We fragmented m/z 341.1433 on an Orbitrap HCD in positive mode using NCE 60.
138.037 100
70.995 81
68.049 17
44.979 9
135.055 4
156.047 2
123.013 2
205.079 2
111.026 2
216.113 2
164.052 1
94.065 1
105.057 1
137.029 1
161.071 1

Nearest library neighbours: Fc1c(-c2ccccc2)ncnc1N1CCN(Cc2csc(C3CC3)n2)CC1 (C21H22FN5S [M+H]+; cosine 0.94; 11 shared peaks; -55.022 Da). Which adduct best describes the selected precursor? [M+H]+. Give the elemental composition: C18H20N4OS. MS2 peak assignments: 138.037 C7H8NS+, 135.055 C7H7N2O+, 68.049 C4H6N+. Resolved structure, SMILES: c1ccc2oc(N3CCN(Cc4csc(C5CC5)n4)CC3)nc2c1.
